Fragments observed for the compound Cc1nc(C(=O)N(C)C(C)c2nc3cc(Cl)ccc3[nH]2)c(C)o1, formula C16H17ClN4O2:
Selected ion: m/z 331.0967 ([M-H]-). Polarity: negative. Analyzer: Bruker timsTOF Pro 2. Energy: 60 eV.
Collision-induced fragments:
72.0447 [3%]
88.0184 [2%]
96.0455 [6%]
111.0565 [3%]
115.0299 [3%]
123.0193 [14%]
138.0433 [32%]
141.0453 [100%]
151.0068 [7%]
176.0024 [3%]
177.0224 [89%]
208.0650 [5%]
CCS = 192.7
